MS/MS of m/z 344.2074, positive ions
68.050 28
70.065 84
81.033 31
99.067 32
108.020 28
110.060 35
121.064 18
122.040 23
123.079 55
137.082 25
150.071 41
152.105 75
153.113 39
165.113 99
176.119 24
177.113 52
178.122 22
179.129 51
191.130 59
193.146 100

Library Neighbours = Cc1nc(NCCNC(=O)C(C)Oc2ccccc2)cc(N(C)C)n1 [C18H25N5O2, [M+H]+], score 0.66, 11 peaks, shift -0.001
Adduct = [M+H]+
Candidate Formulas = C15H29ClF3N3 (-0.3 ppm), C18H33NOS2 (-0.7 ppm), C14H30FNO7 (-1.5 ppm), C18H25N5O2 (-2.0 ppm), C15H31F2NO3S (+2.5 ppm); 16 CHNOPSFCl formulas within 5 ppm
Formula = C18H25N5O2
Smiles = Cc1noc(C)c1CCC(=O)N1CCC(c2nc(C3CC3)n[nH]2)CC1
Name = 1-[4-(5-CYCLOPROPYL-4H-1,2,4-TRIAZOL-3-YL)PIPERIDIN-1-YL]-3-(3,5-DIMETHYL-1,2-OXAZOL-4-YL)PROPAN-1-ONE
Instrument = Orbitrap ID-X
Collision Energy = NCE 60
